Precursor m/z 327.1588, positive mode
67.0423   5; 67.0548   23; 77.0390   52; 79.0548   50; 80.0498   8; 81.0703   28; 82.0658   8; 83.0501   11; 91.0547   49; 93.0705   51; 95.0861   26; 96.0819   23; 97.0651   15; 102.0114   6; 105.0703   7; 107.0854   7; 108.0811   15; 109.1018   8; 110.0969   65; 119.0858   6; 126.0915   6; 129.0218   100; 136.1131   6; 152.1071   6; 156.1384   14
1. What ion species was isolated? [M+H]+
2. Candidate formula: C15H23ClN4O2
3. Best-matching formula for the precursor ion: C15H24ClN4O2+
4. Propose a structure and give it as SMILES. Cn1cc(Cl)c(CNC(=O)N2CCCC3(CCOCC3)C2)n1
5. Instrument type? Bruker timsTOF Pro 2
6. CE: 60 eV
7. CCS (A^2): 178.0
